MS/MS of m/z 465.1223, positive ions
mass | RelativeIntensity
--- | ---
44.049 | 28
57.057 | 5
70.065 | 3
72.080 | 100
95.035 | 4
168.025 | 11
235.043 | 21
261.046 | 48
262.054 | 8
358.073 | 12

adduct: [M+H]+
formula: C18H18ClF5N6O
fragments: 262.054 C11H6F2N5O+, 72.080 C4H10N+, 57.057 C3H7N+, 44.049 C2H6N+
smiles: CNCCCOc1cc(F)c(-c2c(Cl)nc3ncnn3c2NC(C)C(F)(F)F)c(F)c1
name: Cevipabulin
instrument: Orbitrap ID-X
collision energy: NCE 60
